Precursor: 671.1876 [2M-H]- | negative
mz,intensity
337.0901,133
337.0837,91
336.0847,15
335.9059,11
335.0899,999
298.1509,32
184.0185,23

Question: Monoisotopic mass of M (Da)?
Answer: 336.0989
Question: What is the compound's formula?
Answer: C15H17ClN4O3
Question: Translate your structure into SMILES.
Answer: COc1ccc(C(=O)NCC2CCOC2c2ncn[nH]2)cc1Cl
Question: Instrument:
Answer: Bruker timsTOF Pro 2
Question: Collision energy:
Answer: 40 eV
Question: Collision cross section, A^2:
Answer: 245.9
